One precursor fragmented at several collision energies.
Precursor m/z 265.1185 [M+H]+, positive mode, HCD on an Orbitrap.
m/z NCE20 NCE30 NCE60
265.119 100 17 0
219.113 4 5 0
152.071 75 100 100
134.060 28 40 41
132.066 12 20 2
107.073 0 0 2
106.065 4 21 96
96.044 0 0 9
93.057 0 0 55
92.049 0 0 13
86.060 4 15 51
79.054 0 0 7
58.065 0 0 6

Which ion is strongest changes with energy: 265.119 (C13H17N2O4+) at the low end, 152.071 (C8H10NO2+) at the high end.
1. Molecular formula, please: C13H16N2O4
2. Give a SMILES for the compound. C(Cc1cccnc1)C(=O)N1CCOCC1C(=O)O
